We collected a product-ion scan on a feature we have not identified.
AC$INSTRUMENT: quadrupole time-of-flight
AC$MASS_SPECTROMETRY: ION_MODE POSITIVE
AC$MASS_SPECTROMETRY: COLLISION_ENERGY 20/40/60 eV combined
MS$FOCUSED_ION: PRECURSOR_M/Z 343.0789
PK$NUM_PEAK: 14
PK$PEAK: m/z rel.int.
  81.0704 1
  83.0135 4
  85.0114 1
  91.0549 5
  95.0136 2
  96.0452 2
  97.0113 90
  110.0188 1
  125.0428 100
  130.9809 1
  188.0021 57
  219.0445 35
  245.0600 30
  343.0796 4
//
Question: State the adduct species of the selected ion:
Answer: [M+H]+
Question: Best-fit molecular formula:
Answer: C14H18N2O4S2
Question: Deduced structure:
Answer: CNS(=O)(=O)c1cc(C(=O)N(C)C(C)Cc2cccs2)co1
Question: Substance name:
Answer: N-methyl-5-(methylsulfamoyl)-N-[1-(thiophen-2-yl)propan-2-yl]furan-3-carboxamide
